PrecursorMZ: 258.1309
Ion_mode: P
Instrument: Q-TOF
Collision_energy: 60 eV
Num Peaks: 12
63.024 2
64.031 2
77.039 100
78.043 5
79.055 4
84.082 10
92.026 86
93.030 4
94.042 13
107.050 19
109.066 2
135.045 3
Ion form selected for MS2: [M+H]+. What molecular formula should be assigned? C13H17F2NO2. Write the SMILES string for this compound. COc1cccc(C(=O)NCCCC(C)(F)F)c1. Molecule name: N-(4,4-difluoropentyl)-3-methoxybenzamide.
